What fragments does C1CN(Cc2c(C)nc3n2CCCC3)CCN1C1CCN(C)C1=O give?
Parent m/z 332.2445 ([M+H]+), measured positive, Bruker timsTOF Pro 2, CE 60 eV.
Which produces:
68.051;0.02 = C4H6N+|80.050;0.02 = C5H6N+|82.066;0.03 = C5H8N+|83.061;0.08 = C4H7N2+|95.061;0.17 = C5H7N2+|96.045;0.11 = C5H6NO+|96.069;0.09 = C5H8N2+|97.076;0.07 = C5H9N2+|98.084;0.39 = C5H10N2+|107.060;0.02 = C6H7N2+|108.069;0.12 = C6H8N2+|109.076;0.10 = C6H9N2+|121.076;0.18 = C7H9N2+|134.084;0.07 = C8H10N2+|137.108;0.88 = C8H13N2+|139.087;0.04 = C7H11N2O+|149.108;1.00 = C9H13N2+|153.103;0.02 = C8H13N2O+
